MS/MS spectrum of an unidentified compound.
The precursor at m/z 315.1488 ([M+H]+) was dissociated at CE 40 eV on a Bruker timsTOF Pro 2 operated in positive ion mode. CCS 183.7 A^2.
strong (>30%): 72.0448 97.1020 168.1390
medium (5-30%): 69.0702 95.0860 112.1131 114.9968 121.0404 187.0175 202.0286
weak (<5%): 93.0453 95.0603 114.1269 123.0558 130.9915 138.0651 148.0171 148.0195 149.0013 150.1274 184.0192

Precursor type [M+H]+; M(neutral) = 315.1488 - 1.0073 = 314.1415 Da.
Formula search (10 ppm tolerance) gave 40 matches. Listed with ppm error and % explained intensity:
C13H22N4O3S +0.8 ppm, 100%
C15H23ClN2O3 +5.7 ppm, 99%
C14H23N2O4P +6.3 ppm, 99%
C13H22N4O3S or C15H23ClN2O3? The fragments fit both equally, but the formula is C13H22N4O3S (+0.8 ppm, RDBE 5).
Interpretation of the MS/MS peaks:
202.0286 C6H8N3O3S+, loss of C7H15N
168.1390 C10H18NO+, loss of C3H5N3O2S
121.0404 C6H5N2O+, loss of C7H18N2O2S
97.1020 C7H13+, loss of C6H10N4O3S
72.0448 C3H6NO+, loss of C10H17N3O2S
Bond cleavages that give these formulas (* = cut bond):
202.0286 *C(=O)CCn1cc(S(N)(=O)=O)cn1
168.1390 *CCC(=O)NC1CCCC(C)C1
121.0404 *C(=O)CCn1cc(*)cn1
97.1020 *C1CCCC(C)C1
Spectrum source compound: CC1CCCC(NC(=O)CCn2cc(S(N)(=O)=O)cn2)C1, C13H22N4O3S.
